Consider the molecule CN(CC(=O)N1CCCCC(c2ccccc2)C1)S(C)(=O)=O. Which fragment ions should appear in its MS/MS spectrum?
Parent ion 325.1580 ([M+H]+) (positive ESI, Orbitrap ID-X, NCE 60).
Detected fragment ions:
Product m/z:
44.0493; 81.0695; 91.0539; 112.0755; 117.0696; 122.0267; 176.1432; 204.1382
Abund:
100; 7; 38; 4; 23; 63; 9; 14
